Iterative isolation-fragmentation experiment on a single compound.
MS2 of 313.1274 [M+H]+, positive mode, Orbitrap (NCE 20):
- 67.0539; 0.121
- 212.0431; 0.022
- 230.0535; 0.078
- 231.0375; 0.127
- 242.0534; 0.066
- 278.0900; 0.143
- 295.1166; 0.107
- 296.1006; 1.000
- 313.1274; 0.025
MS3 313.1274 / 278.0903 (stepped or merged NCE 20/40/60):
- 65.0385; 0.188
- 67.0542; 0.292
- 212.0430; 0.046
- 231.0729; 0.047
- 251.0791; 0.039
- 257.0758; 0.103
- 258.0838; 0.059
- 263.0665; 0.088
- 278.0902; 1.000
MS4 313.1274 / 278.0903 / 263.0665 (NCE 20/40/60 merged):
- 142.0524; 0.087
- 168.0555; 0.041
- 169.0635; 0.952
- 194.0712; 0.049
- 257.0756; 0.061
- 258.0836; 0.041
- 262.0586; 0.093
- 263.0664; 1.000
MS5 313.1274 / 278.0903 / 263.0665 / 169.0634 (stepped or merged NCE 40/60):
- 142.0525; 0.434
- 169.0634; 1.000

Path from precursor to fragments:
C14H16F3N4O+, minus H5NO gives C14H11F3N3+, minus CH3 gives C13H8F3N3+
1. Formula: C14H15F3N4O
2. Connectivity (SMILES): C1CC1C(N)CNC(=O)c1cccn2cc(C(F)(F)F)nc12
